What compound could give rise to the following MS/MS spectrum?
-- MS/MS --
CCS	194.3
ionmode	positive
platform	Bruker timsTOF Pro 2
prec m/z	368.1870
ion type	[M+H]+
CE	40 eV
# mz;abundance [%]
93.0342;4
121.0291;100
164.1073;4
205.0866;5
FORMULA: C22H25NO4
SMILES: CC1CCN(C(=O)c2ccc(OC3CCOCC3)cc2)c2c(O)cccc21
